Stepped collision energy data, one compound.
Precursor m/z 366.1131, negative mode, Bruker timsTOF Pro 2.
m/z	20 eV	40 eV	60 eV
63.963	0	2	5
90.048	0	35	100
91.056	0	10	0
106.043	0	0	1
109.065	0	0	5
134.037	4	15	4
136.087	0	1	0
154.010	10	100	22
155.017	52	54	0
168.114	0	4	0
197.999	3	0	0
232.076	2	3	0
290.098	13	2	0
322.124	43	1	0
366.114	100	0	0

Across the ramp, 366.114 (C16H20N3O5S-) is the base peak at the low end and 90.048 (C7H6-) at the high end.
- Adduct: [M-H]-
- Formula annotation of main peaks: 322.124 C15H20N3O3S-, 290.098 C14H16N3O2S-, 155.017 C7H7O2S-, 154.010 C5H4N3OS-, 90.048 C7H6-
- Best-fit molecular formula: C16H21N3O5S
- Structure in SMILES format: COCCn1nc(C)c(NS(=O)(=O)c2ccc(C(=O)O)cc2C)c1C
